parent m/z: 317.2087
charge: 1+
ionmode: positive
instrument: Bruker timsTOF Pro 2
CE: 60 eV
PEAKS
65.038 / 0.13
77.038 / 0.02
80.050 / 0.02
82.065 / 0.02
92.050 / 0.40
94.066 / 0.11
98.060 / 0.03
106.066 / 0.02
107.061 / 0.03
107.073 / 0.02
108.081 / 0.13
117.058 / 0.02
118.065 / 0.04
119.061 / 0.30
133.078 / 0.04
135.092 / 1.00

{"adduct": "[M+H]+", "neutral_mass": "316.2012", "precursor_ion": "C16H25N6O+", "formula": "C16H24N6O", "rdbe": "8", "groups": "tertiary amine; aniline nitrogen; pyridine; morpholine", "smiles": "CCn1cnnc1C1CN(Cc2cnccc2N(C)C)CCO1"}
